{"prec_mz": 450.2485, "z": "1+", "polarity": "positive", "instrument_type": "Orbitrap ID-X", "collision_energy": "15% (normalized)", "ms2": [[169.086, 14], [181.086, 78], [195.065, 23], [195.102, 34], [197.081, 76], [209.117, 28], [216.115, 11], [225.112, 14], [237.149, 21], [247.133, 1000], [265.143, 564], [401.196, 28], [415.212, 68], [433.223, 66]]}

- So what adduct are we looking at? [M+NH4]+
- Formulas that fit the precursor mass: C24H32O7 (-0.3 ppm), C21H32F3N2O2P (-1.6 ppm), C25H28N4O3 (-3.4 ppm), C21H32N6S2 (+3.9 ppm); 64 CHNOPSFCl formulas within 5 ppm
- What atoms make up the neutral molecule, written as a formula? C24H32O7
- MS2 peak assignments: 433.223 C24H33O7+; 415.212 C24H31O6+; 265.143 C15H21O4+; 247.133 C15H19O3+; 197.081 C10H13O4+; 195.102 C11H15O3+; 181.086 C10H13O3+
- Which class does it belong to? Lignans, neolignans and related compounds > Furanoid lignans > Tetrahydrofuran lignans
- What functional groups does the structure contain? methoxy, benzene ring
- In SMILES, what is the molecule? COc1cc(C2OC(c3cc(OC)c(OC)c(OC)c3)C(C)C2C)cc(OC)c1OC
- What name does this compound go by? (2R,3R,4R,5R)-3,4-dimethyl-2,5-bis(3,4,5-trimethoxyphenyl)oxolane
